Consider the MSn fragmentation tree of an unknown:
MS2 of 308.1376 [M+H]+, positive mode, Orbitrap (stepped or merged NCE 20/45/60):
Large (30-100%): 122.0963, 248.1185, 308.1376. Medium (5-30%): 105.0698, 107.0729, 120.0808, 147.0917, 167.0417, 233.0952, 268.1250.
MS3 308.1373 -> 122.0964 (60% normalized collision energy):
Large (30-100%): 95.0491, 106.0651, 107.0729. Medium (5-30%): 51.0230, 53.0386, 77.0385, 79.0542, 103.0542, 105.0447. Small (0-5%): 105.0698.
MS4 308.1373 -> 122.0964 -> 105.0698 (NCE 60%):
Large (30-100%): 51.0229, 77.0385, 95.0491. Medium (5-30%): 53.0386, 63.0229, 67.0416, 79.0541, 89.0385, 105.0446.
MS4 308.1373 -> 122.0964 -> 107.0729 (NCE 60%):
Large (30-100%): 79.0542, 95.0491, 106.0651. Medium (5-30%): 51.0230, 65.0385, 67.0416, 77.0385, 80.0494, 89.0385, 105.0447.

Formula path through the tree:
C16H17F3N3+ -(C8H5F3N2)-> C8H12N+ -(H3N)-> C8H9+
C16H17F3N3+ -(C8H5F3N2)-> C8H12N+ -(CH3)-> C7H9N+
{"formula": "C16H16F3N3", "smiles": "FC(F)(F)c1ccccc1N=C(N)Nc1cc(C)cc(C)c1", "name": "1A-116"}
